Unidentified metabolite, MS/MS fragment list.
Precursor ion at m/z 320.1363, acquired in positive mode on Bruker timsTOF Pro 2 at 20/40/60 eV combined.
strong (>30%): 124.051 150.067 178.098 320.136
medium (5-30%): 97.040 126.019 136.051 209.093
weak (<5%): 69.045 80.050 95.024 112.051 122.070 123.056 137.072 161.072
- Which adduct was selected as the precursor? [M+H]+
- Molecular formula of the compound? C14H17N5O4
- Structure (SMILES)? COc1cc(C(=O)NC2CCCN(c3ncc[nH]c3=O)C2)on1
